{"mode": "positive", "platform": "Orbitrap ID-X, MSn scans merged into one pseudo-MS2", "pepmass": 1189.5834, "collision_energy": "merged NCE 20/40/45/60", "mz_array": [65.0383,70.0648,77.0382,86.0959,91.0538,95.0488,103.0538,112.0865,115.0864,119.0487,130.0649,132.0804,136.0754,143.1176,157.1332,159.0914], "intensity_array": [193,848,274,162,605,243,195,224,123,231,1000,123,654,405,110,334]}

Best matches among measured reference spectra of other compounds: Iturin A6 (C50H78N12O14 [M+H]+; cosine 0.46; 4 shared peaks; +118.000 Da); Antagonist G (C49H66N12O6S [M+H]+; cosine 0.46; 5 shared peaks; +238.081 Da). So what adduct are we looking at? [M+Na]+. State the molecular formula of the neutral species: C56H78N16O12. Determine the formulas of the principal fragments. 159.0914 C10H11N2+, 143.1176 C7H15N2O+, 136.0754 C8H10NO+, 130.0649 C9H8N+, 95.0488 C6H7O+, 91.0538 C7H7+, 77.0382 C6H5+, 70.0648 C4H8N+. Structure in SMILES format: CCNC(=O)C1CCCN1C(=O)C(CCCN=C(N)N)NC(=O)C(CC(C)C)NC(=O)C(C)NC(=O)C(Cc1ccc(O)cc1)NC(=O)C(CO)NC(=O)C(Cc1c[nH]c2ccccc12)NC(=O)C(Cc1cnc[nH]1)NC(=O)C1CCC(=O)N1. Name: Alarelin.
